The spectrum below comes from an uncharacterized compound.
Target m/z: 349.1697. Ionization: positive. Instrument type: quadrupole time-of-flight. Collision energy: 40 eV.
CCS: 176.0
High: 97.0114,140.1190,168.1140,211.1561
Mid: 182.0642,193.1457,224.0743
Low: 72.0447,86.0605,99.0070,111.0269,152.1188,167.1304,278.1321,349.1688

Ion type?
[M+H]+
Molecular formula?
C17H24N4O2S
Write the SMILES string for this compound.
CC(C)(C)c1n[nH]c(C2CN(C(=O)CCc3cccs3)CCO2)n1
Structure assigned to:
1-[2-(3-tert-butyl-1H-1,2,4-triazol-5-yl)morpholin-4-yl]-3-(thiophen-2-yl)propan-1-one
